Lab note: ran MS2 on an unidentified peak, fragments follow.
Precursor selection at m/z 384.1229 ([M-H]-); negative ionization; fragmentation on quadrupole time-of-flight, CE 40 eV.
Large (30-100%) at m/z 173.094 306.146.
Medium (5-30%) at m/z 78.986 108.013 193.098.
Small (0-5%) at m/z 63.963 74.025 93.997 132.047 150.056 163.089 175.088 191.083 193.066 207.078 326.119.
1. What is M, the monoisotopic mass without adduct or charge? 385.1308
2. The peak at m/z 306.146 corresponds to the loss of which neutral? CH2O2S
3. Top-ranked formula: C16H23N3O6S
4. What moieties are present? carboxylic acid; amide; sulfonamide; pyridine; morpholine
5. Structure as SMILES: CS(=O)(=O)N(CC(=O)O)CC1CN(C(=O)CCc2ccncc2)CCO1
